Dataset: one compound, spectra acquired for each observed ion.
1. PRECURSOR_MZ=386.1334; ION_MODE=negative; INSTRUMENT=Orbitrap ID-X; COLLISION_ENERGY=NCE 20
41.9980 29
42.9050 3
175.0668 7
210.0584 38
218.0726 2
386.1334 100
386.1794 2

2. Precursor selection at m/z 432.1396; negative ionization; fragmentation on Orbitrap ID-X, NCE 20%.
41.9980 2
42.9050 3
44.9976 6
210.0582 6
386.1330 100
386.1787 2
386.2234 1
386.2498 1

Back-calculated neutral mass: 387.1407 from 386.1334 as [M-H]-; 387.1414 from 432.1396 as [M+HCOO]-.
{"formula": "C20H22FN3O2S", "fragments": "from the [M-H]- precursor, 210.0584 C10H12NO2S-, 41.9980 CNO-", "smiles": "Cn1nc(-c2ccc(F)cc2)cc1C(=O)NCCC(CCO)c1cccs1"}
